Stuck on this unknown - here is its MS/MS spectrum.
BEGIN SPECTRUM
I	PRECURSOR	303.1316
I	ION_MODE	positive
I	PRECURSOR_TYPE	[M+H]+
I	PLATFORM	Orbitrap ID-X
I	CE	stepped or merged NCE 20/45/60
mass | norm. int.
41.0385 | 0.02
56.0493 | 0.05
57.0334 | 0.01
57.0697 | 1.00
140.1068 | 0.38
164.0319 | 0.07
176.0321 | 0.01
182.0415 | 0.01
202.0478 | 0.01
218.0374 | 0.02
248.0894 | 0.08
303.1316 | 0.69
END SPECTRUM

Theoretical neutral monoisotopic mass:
302.1242
Write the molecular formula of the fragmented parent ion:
C14H18F3N2O2+
What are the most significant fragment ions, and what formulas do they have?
164.0319 C6H5F3NO+, 140.1068 C8H14NO+, 57.0697 C4H9+, 56.0493 C3H6N+
Fragment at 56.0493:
C3H6N+
Proposed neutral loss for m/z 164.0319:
C8H13NO
Which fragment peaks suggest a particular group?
57.0697 = butyl cation
Which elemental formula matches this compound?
C14H17F3N2O2
RDBE:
6
Functional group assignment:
amide, pyridine, trifluoromethyl
Proposed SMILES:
CC(C)(C)C(=O)N1CC(Oc2ccnc(C(F)(F)F)c2)C1
